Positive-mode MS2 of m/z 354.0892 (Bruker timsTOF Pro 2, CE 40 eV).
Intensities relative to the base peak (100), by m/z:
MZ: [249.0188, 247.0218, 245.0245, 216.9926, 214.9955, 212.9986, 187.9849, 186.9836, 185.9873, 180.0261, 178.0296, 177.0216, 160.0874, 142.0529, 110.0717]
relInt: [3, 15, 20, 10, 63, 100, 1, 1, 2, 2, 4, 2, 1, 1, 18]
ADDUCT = [M+H]+
NEUTRAL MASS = 353.0810
PRECURSOR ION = C15H18Cl2N5O+
FRAGMENTS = 245.0245 C10H11Cl2N2O+, 212.9986 C9H7Cl2N2+, 110.0717 C5H8N3+
FORMULA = C15H17Cl2N5O
RDBE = 9
GROUPS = methoxy; aniline nitrogen; pyridine; pyrrolidine; aryl chloride
SMILES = COC1CC(c2nnc3n2CCC3)N(c2ncc(Cl)cc2Cl)C1
